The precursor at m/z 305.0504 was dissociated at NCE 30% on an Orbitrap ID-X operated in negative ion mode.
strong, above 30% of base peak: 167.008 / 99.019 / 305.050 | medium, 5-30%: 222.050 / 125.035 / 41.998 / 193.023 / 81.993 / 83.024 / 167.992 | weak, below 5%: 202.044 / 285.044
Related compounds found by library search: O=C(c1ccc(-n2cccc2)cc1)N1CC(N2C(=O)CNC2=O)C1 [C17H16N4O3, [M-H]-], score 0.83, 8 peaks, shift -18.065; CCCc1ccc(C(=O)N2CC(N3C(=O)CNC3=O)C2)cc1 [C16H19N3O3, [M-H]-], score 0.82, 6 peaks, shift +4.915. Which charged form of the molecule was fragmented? [M-H]-. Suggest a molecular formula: C13H11FN4O2S. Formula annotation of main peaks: 222.050 C10H9FN3S-; 167.008 C7H4FN2S-; 99.019 C3H3N2O2-. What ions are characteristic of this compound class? 41.998 = cyanate. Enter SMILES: O=C1CNC(=O)N1C1CN(c2nc3c(F)cccc3s2)C1.
